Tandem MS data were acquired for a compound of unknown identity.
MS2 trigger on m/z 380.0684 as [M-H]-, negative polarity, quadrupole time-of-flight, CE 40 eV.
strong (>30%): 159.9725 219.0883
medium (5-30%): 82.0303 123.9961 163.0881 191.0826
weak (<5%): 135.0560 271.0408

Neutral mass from [M-H]-: 380.0684 + 1.0073 = 381.0757 Da.
Neutral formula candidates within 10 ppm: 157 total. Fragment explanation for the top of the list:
C15H17ClN5O3P -0.2 ppm, 100%
C11H16FN5O7S +0.6 ppm, 100%
C16H17Cl2N5O2 -0.7 ppm, 100%
Result: C16H17Cl2N5O2 (-0.7 ppm, RDBE 10). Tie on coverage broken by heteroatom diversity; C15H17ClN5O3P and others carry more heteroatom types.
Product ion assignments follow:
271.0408 C12H13Cl2N2O-, loss of C4H3N3O
219.0883 C10H11N4O2-, loss of C6H5Cl2N
159.9725 C6H4Cl2N-, loss of C10H12N4O2
135.0560 C7H7N2O-, loss of C9H9Cl2N3O
123.9961 C6H3ClN-, loss of C10H13ClN4O2
82.0303 C4H4NO-, loss of C12H12Cl2N4O
The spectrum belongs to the C16H17Cl2N5O2 compound Cc1n[nH]nc1C(=O)N1CCCCC1C(=O)Nc1ccc(Cl)cc1Cl.
